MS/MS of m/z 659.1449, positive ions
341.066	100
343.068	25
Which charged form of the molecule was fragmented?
[2M+Na]+
Based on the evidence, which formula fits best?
C16H15ClN2O3
Instrument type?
Bruker timsTOF Pro 2
Which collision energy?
40 eV
Collision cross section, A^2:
233.6
